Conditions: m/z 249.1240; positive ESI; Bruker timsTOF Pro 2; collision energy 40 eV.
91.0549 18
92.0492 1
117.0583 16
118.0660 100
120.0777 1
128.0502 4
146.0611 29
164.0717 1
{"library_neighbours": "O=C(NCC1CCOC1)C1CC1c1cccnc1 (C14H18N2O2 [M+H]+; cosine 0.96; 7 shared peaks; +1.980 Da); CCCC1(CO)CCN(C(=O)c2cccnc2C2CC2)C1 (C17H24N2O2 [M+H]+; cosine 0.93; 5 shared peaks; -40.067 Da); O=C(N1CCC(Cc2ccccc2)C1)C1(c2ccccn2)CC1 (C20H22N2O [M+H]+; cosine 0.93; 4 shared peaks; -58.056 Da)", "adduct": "[M+H]+", "formula": "C13H16N2O3", "groups": "carboxylic acid, amide, pyridine", "name": "3-{N-methyl-1-[2-(pyridin-3-yl)cyclopropyl]formamido}propanoic acid", "smiles": "c1ncccc1C1CC1C(=O)N(C)CCC(=O)O"}
